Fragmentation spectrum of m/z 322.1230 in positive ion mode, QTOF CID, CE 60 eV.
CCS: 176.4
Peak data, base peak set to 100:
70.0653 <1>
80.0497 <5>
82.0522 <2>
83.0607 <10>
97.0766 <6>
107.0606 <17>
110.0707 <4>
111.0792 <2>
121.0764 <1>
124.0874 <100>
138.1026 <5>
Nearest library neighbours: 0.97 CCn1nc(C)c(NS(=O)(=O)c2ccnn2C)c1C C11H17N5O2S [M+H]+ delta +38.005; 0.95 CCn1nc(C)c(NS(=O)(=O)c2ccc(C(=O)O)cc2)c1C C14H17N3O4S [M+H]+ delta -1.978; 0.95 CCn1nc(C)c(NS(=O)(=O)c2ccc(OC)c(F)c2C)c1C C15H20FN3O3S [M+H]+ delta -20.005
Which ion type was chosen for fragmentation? [M+H]+
Formulas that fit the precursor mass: C11H22ClF2NO5 (+0.8 ppm), C12H17F6NO2 (-1.9 ppm), C15H19N3O3S (+3.1 ppm), C8H19F3N5O3P (-6.3 ppm), C14H18F3NO4 (-9.6 ppm); 52 CHNOPSFCl formulas within 10 ppm
Give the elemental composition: C15H19N3O3S
Count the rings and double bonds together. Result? 8
Write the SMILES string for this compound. CCn1nc(C)c(NS(=O)(=O)c2ccc3c(c2)CCO3)c1C
